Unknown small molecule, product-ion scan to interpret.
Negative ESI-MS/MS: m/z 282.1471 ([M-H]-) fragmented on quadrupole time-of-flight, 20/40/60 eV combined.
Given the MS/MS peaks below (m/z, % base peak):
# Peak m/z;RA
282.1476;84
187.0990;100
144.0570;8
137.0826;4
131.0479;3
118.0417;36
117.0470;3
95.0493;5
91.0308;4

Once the [M-H]- adduct is accounted for, M = 282.1471 + 1.0073 = 283.1544 Da.
10 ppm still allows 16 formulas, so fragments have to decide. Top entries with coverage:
C14H17N7 -0.6 ppm, 100%
C11H26NO5P -1.7 ppm, 96%
C13H21N3O4 +4.1 ppm, 95%
C11H18FN7O -4.6 ppm, 100%
C13H21F4NO -5.5 ppm, 71%
Tied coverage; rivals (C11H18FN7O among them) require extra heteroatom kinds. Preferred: C14H17N7, -0.6 ppm, RDBE 10.
Observed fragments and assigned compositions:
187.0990 C10H11N4-, loss of C4H5N3
144.0570 C8H6N3-, loss of C6H10N4
118.0417 C6H4N3-, loss of C8H12N4
95.0493 C4H5N3-, loss of C10H11N4
91.0308 C5H3N2-, loss of C9H13N5
Fragment-to-structure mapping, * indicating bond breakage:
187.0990 *N1CCN(c2ccc(C#N)cn2)CC1
118.0417 *N(*)c1ccc(C#N)cn1
95.0493 *Cc1n[nH]c(C)n1
Verdict: Cc1nc(CN2CCN(c3ccc(C#N)cn3)CC2)n[nH]1 (formula C14H17N7).
